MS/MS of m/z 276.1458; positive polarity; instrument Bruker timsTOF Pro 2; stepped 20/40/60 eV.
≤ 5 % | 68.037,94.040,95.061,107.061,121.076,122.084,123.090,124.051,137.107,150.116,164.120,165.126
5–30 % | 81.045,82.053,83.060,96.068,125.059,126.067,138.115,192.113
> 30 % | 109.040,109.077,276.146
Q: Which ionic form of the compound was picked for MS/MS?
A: [M+H]+
Q: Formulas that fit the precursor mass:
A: C13H17N5O2 (+1.1 ppm), C10H21ClF3N3 (+3.3 ppm), C8H17F4N5O (+5.8 ppm); 12 CHNOPSFCl formulas within 10 ppm
Q: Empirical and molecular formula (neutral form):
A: C13H17N5O2
Q: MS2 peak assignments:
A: 192.113 C10H14N3O+; 109.077 C6H9N2+; 109.040 C5H5N2O+; 82.053 C4H6N2+; 81.045 C4H5N2+
Q: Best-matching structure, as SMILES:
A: Cn1cncc1C(=O)NC1CCCC1Oc1cn[nH]c1
